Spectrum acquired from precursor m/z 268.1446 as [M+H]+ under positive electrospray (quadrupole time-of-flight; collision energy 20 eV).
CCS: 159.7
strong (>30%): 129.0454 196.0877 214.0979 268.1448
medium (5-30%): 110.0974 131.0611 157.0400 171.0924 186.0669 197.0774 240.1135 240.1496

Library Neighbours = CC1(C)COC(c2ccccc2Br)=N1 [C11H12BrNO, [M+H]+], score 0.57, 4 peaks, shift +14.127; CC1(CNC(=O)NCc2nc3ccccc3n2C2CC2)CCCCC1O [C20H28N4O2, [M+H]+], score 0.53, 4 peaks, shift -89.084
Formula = C16H17N3O
Rdbe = 10
Smiles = c1nc2ccccc2nc1C(=O)N(CC1CC1)C1CC1
